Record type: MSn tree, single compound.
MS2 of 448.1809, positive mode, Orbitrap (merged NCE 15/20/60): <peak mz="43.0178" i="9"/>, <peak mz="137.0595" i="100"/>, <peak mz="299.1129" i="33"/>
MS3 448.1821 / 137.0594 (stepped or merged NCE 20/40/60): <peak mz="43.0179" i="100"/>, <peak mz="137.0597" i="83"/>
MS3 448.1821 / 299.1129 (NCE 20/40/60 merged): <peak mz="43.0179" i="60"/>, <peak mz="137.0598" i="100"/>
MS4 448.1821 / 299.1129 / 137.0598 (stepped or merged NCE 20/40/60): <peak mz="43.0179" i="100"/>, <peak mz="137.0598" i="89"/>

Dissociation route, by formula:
C19H30NO11+, minus C11H21NO9 gives C8H9O2+
C19H30NO11+, minus C5H11NO4 gives C14H19O7+, minus C6H10O5 gives C8H9O2+
1. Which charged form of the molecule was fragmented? [M+NH4]+
2. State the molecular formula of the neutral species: C19H26O11
3. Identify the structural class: Organooxygen compounds / Carbohydrates and carbohydrate conjugates
4. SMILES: CC(=O)c1ccc(OC2OC(COC3OCC(O)C(O)C3O)C(O)C(O)C2O)cc1
5. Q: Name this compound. Bungeiside C
6. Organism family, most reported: Asteraceae
